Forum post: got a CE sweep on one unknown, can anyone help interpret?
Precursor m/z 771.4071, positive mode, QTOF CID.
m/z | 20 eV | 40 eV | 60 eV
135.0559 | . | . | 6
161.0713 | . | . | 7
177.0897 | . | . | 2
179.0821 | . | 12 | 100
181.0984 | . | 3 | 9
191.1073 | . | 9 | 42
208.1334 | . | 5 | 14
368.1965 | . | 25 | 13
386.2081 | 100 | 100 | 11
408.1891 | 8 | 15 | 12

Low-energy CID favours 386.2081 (C21H28N3O4+), whereas high-energy CID favours 179.0821 (C9H11N2O2+).
Adduct: [2M+H]+
Formula: C21H27N3O4
Smiles: COc1cc(CC2CN(C(=O)c3n[nH]c4c3CC(C)OC4C)C2)cc(OC)c1
